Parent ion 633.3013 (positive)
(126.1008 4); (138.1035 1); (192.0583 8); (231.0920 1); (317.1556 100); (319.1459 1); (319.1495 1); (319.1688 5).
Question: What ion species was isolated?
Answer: [2M+H]+
Question: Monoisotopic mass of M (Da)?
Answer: 316.1470
Question: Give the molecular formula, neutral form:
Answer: C15H20N6S
Question: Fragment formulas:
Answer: 317.1556 C15H21N6S+; 192.0583 C9H10N3S+; 126.1008 C6H12N3+
Question: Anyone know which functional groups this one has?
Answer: thiophene, pyrimidine
Question: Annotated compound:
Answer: 2-ethyl-N-{[4-methyl-5-(propan-2-yl)-4H-1,2,4-triazol-3-yl]methyl}thieno[2,3-d]pyrimidin-4-amine
Question: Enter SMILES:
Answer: N(Cc1nnc(C(C)C)n1C)c1nc(CC)nc2sccc12
Question: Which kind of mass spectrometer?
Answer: Bruker timsTOF Pro 2
Question: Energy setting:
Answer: stepped 20/40/60 eV
Question: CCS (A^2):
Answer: 240.0
